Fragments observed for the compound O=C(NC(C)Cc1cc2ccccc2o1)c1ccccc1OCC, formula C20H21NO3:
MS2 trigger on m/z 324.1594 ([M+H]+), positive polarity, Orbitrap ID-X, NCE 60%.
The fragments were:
strong (>30%): 121.028 121.064 131.085 149.059
medium (5-30%): 55.018 91.054 93.070 103.054 129.070 131.049 159.080
weak (<5%): 43.018 65.038 116.062 144.057 171.044
